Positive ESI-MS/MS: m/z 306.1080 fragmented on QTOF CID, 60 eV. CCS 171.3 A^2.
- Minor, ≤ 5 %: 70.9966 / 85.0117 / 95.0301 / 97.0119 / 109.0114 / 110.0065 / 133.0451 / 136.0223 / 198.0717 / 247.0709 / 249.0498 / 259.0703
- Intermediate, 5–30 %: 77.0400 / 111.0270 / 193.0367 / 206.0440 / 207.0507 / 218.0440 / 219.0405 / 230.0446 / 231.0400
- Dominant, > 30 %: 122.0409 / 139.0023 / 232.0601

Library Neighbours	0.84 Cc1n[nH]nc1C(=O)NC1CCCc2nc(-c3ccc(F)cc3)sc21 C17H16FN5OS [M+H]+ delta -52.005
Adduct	[M+H]+
Formula	C15H16FN3OS
Fragments	232.0601 C13H11FNS+; 231.0400 C12H8FN2S+; 230.0446 C13H9FNS+; 219.0405 C11H8FN2S+; 218.0440 C12H9FNS+; 207.0507 C11H10FNS+; 206.0440 C11H9FNS+; 95.0301 C6H4F+
Rdbe	9
Smiles	NCC(=O)NC1CCCc2nc(-c3ccc(F)cc3)sc21
